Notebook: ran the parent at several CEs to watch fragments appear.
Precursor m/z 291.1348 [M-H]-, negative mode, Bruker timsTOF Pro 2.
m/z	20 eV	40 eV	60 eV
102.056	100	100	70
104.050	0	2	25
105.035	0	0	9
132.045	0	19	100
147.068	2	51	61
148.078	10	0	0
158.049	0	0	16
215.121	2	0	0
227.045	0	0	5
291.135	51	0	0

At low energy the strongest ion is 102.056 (C4H8NO2-), but at high energy 132.045 (C8H6NO-) outgrows it.
Identify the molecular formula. C15H20N2O4
Structure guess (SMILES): COC(=O)C(C)(C)NC(=O)Cc1ccc(NC(C)=O)cc1
